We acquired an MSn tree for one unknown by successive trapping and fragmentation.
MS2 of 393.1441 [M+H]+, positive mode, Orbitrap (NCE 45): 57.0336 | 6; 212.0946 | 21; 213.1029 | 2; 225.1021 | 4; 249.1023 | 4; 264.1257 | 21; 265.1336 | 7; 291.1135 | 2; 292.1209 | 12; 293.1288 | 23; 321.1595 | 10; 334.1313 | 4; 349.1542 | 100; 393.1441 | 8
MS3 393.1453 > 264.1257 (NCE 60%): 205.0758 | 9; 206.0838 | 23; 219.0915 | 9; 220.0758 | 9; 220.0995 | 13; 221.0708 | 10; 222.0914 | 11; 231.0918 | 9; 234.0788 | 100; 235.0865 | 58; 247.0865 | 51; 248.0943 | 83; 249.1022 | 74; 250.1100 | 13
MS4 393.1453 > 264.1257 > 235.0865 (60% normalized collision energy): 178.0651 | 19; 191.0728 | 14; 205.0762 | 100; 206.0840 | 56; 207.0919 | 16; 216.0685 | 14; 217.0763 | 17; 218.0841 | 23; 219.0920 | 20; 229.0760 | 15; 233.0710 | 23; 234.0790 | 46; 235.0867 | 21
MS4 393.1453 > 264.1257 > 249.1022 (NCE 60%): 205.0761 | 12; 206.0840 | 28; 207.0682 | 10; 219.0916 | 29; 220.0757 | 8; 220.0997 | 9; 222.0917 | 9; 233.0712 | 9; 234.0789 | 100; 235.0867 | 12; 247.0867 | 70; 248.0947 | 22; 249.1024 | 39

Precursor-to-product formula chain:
C22H21N2O5+ -(C5H5O4)-> C17H16N2O+ -(C2H5)-> C15H11N2O+
C22H21N2O5+ -(C5H5O4)-> C17H16N2O+ -(CH3)-> C16H13N2O+
Question: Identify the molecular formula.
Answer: C22H20N2O5
Question: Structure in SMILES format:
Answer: c12cc3c(c(=O)n1Cc1c-2nc2ccc(O)cc2c1CC)COC(=O)C3(O)CC
Question: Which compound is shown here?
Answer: 7-Ethyl-10-hydroxycamptothecin
